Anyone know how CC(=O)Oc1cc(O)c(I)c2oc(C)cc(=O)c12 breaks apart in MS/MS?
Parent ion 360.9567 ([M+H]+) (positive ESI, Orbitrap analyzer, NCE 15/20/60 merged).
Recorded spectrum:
<mz>136.052 146.036 163.039 164.047 178.026 192.042 207.029 318.946</mz>
<intensity>3 5 5 100 3 13 3 96</intensity>
<ion>"" "C9H6O2+" "C9H7O3+" "C9H8O3+" "" "C10H8O4+" "" "C10H8IO4+"</ion>
